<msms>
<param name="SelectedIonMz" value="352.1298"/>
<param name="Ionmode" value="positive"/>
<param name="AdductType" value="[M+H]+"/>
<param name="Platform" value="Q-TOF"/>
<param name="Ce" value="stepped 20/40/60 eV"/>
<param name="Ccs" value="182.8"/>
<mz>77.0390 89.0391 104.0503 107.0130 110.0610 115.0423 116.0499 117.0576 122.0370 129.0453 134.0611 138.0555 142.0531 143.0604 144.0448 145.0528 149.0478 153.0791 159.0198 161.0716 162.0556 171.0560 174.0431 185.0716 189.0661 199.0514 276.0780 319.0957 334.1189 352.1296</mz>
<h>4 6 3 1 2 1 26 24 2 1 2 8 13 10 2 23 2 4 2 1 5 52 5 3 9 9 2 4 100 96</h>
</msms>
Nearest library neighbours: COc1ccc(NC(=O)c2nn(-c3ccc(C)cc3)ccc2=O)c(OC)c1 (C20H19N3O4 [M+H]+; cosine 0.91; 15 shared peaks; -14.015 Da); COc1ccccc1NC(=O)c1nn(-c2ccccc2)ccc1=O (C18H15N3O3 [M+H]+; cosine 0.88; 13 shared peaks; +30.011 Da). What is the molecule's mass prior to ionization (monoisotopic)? 351.1219. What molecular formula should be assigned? C19H17N3O4. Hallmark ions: 77.0390 = phenyl. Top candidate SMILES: COc1ccc(NC(=O)c2nn(-c3ccccc3)ccc2=O)c(OC)c1. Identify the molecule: N-(2,4-dimethoxyphenyl)-4-oxo-1-phenyl-1,4-dihydropyridazine-3-carboxamide.
